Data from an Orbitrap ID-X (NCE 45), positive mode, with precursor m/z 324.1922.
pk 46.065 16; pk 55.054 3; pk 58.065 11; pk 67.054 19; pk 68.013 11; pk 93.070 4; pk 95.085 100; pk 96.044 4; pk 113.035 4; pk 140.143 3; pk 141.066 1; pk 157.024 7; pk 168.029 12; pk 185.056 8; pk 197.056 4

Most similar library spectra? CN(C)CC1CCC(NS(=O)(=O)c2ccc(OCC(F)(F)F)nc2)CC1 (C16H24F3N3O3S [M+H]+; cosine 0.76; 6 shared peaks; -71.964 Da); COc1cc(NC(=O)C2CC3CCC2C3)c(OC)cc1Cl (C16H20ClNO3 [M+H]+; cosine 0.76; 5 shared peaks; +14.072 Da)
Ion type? [M+H]+
Proposed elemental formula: C16H25N3O4
Assign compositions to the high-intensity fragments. 185.056 C7H9N2O4+; 168.029 C7H6NO4+; 157.024 C5H5N2O4+; 95.085 C7H11+; 68.013 C3H2NO+; 67.054 C5H7+; 58.065 C3H8N+; 46.065 C2H8N+
Present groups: ester; amide; tertiary amine
Candidate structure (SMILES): CCOC(=O)c1cc(C(=O)NCC2(CN(C)C)CCCC2)on1
